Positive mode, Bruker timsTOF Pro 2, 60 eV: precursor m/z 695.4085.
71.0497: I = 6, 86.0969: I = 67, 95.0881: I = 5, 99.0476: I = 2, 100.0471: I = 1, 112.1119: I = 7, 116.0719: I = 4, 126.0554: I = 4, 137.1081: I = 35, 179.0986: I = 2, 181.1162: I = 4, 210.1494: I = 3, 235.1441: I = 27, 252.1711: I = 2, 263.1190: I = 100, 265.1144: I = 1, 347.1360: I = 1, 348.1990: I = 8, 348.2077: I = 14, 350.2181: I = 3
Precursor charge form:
[2M+H]+
Based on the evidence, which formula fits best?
C19H26FN3O2
Product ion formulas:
348.2077 C19H27FN3O2+; 263.1190 C14H16FN2O2+; 235.1441 C13H19N2O2+; 112.1119 C7H14N+; 86.0969 C5H12N+
Which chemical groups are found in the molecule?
amide, lactam, aniline nitrogen, benzene ring, piperazine, aryl fluoride
Candidate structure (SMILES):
CC(C)CN1CC(C(=O)N2CCN(c3ccccc3F)CC2)CC1=O
